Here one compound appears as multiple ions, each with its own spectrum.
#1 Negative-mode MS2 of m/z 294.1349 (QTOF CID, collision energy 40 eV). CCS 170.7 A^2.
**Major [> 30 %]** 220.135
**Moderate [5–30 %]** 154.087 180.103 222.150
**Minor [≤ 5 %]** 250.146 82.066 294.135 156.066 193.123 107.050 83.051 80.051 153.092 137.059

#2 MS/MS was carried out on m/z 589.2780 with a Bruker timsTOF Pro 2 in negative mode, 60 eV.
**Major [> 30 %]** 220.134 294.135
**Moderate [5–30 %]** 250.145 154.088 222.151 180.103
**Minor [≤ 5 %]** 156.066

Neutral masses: 295.1422 from 294.1349 as [M-H]-; 295.1426 from 589.2780 as [2M-H]-.
- Assigned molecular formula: C15H21NO5
- Exercise: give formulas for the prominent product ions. from the [2M-H]- precursor, 294.135 C15H20NO5-; 250.145 C14H20NO3-; 222.151 C13H20NO2-; 220.134 C13H18NO2-; 154.088 C8H12NO2-
- Annotation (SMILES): O=C(C1OCC2CCCC21)N1CC2COCC2(C(=O)O)C1
